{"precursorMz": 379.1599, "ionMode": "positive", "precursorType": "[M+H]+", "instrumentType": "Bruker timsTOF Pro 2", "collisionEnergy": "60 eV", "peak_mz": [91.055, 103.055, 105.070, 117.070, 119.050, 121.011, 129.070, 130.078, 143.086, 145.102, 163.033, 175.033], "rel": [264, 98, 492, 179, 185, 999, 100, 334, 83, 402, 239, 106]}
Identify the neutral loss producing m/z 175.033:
C12H16N2O
Based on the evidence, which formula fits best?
C21H22N4OS
Sum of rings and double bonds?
13
Which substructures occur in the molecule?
urea, benzene ring, pyrrolidine
Please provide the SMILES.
Cc1cccc(C2CCCN2C(=O)NCc2nnc(-c3ccccc3)s2)c1
